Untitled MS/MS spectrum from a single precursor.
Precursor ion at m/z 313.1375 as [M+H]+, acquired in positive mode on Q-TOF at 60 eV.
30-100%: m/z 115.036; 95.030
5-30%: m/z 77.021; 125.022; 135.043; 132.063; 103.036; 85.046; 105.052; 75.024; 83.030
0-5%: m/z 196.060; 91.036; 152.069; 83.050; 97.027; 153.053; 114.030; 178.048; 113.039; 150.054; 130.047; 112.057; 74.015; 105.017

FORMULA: C12H19F3N2O4
SMILES: O=C(NCC1COCCO1)N1CCC(O)(C(F)(F)F)CC1
